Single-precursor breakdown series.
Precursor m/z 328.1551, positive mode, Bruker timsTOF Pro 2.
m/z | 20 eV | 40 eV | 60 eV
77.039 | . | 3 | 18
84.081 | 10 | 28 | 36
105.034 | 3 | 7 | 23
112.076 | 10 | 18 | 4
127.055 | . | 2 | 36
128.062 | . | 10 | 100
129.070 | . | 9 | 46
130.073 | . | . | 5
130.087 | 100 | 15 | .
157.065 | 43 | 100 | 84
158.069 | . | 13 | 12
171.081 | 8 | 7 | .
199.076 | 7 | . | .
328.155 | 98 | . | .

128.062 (C10H8+) becomes the base peak at high energy, while 130.087 (C6H12NO2+) holds that role at low energy.
1. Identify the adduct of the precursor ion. [M+H]+
2. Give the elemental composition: C19H21NO4
3. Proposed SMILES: CC1(C(=O)O)CCN(C(=O)CCc2ccc(-c3ccccc3)o2)C1
